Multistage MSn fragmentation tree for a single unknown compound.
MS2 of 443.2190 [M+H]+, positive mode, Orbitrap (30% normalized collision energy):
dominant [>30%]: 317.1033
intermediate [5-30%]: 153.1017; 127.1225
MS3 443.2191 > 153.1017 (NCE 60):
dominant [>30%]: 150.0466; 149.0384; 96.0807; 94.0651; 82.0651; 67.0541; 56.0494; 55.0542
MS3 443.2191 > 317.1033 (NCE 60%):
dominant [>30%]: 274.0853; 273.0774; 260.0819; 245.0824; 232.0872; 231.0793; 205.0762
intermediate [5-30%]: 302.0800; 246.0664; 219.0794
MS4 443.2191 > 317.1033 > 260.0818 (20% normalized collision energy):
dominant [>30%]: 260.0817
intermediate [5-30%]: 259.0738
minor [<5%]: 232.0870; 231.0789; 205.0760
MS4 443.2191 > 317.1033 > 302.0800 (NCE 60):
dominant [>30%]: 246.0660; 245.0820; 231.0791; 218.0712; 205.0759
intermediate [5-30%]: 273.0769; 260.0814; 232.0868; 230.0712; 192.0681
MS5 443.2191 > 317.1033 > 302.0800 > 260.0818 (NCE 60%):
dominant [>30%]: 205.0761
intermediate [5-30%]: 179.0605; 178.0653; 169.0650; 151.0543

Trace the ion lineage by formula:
C25H27N6O2+ -(C17H14N4O)-> C8H13N2O+
C25H27N6O2+ -(C7H14N2)-> C18H13N4O2+ -(C2H3NO)-> C16H10N3O+
C25H27N6O2+ -(C7H14N2)-> C18H13N4O2+ -(CH3)-> C17H10N4O2+ -(CNO)-> C16H10N3O+
{"formula": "C25H26N6O2", "name": "Theliatinib", "smiles": "C#Cc1cccc(Nc2ncnc3cc(OC)c(NC(=O)N4CC5CCN(C)C5C4)cc23)c1"}
